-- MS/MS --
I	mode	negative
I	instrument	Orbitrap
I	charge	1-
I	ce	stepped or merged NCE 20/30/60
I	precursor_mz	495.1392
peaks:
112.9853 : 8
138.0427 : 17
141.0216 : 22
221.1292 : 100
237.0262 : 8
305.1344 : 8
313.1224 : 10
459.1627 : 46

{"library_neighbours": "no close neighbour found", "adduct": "[M+Cl]-", "formula": "C23H29ClN4O2S", "groups": "amide; pyridine; thiophene; aryl chloride", "smiles": "Cc1ncc(Cl)cc1NCc1ccc(C(=O)NC(CC2CCCC2)C(=O)NC2CC2)s1"}
